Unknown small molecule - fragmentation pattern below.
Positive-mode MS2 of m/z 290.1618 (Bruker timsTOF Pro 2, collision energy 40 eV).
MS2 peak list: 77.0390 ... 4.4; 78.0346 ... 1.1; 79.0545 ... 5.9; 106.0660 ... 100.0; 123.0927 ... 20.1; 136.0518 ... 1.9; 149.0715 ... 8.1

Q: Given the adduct [M+H]+, what is the neutral mass? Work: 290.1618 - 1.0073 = 289.1545 Da.
formula_candidates=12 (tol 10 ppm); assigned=C14H19N5O2; error=+2.2 ppm; rdbe=8
Sub-formulas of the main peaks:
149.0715 C8H9N2O+, loss of C6H11N3O
123.0927 C7H11N2+, loss of C7H9N3O2
106.0660 C7H8N+, loss of C7H12N4O2
77.0390 C6H5+, loss of C8H15N5O2
Fragment-to-structure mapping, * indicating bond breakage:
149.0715 *C(=O)NCc1ncccc1C
123.0927 *NCc1ncccc1C
106.0660 *Cc1ncccc1C
With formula C14H19N5O2, the structure that explains the spectrum is COCCn1cc(NC(=O)NCc2ncccc2C)cn1.
